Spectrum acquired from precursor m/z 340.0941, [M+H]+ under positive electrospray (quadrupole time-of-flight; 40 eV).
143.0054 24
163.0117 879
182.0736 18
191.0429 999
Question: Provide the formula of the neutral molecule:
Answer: C12H16F3N3O3S
Question: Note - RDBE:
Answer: 5
Question: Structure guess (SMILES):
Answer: N(C)(C(=O)c1cn(CC)nc1C(F)(F)F)C1CCS(=O)(=O)C1
